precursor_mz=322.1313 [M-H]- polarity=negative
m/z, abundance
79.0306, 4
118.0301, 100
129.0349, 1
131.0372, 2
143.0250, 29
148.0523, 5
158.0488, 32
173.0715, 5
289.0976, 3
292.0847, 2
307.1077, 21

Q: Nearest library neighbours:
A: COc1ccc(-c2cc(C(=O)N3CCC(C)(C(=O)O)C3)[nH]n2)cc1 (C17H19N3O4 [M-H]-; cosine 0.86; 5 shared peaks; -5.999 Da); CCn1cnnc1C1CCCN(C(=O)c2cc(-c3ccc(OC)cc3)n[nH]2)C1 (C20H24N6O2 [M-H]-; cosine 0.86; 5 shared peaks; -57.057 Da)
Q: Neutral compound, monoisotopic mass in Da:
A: 323.1382
Q: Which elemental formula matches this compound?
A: C17H17N5O2
Q: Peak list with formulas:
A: 307.1077 C16H13N5O2-, 173.0715 C10H9N2O-, 148.0523 C7H6N3O-
Q: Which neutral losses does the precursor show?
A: CH3 (a methyl radical) to 307.1077
Q: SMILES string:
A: COc1ccc(-c2cc(C(=O)NC(C)c3cnccn3)[nH]n2)cc1
Q: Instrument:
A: Bruker timsTOF Pro 2
Q: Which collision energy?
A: 40 eV
Q: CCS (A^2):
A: 187.8
